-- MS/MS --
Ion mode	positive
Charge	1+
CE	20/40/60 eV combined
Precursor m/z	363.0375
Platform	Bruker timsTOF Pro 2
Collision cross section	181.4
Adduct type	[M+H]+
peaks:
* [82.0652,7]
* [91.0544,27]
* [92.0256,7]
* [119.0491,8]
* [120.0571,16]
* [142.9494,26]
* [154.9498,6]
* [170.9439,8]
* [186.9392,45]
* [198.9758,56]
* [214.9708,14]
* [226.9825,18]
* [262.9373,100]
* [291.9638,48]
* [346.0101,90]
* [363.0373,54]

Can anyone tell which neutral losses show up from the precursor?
H3N (ammonia) to 346.0101
Composition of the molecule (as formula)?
C13H19BrN2O3S
Any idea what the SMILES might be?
CCOc1ccc(S(=O)(=O)N2CCC(N)CC2)cc1Br
